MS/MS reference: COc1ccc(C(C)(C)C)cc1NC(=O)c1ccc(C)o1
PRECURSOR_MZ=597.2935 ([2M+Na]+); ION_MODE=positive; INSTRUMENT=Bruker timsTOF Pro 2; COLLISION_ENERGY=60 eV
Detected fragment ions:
109.0254 , 0.03
116.0707 , 0.08
310.1405 , 1.00 [C17H21NNaO3+]
CCS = 254.0
